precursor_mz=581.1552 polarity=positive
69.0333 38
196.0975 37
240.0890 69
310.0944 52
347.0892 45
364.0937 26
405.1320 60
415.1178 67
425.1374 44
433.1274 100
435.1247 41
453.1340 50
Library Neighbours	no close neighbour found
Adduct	[M+H]+
Candidate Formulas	C23H26FN6O9P (-0.6 ppm), C28H23ClF6N4O (+2.5 ppm), C23H33Cl2F3O9 (+4.4 ppm); 425 CHNOPSFCl formulas within 5 ppm
Formula	C23H26FN6O9P
Groups	lactam; methoxy; aniline nitrogen; phosphate; benzene ring; pyridine; pyrimidine
Smiles	COc1cc(Nc2ncc(F)c(Nc3ccc4c(n3)N(COP(=O)(O)O)C(=O)C(C)(C)O4)n2)cc(OC)c1OC
Name	Fostamatinib
Instrument	Orbitrap ID-X
Collision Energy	NCE 60
